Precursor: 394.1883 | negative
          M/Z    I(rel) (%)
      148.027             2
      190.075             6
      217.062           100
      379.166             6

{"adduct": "[M-H]-", "formula": "C21H25N5O3", "fragments": "379.166 C20H21N5O3-, 217.062 C11H9N2O3-", "neutral_losses": "CH3 (a methyl radical) to 379.166", "smiles": "COc1ccc(NC(=O)C2CCN(c3ncccn3)CC2)cc1N1CCCC1=O", "instrument": "Bruker timsTOF Pro 2", "collision_energy": "40 eV", "ccs": "209.6"}
